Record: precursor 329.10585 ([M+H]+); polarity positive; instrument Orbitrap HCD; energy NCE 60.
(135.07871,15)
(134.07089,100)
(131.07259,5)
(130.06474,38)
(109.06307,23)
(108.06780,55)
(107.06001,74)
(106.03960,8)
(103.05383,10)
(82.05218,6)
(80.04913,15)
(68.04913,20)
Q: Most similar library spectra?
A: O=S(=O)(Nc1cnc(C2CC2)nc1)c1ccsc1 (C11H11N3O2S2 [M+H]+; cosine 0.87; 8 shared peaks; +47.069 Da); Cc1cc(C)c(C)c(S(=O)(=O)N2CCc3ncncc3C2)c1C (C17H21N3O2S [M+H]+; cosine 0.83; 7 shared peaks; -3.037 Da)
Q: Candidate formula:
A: C16H16N4O2S
Q: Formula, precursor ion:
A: C16H17N4O2S+
Q: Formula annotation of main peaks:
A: 134.07089 C7H8N3+, 108.06780 C6H8N2+, 107.06001 C6H7N2+
Q: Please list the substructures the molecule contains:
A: sulfonamide; benzene ring; indole; pyrimidine
Q: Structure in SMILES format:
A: Cn1ccc2cccc(S(=O)(=O)Nc3cnc(C4CC4)nc3)c21
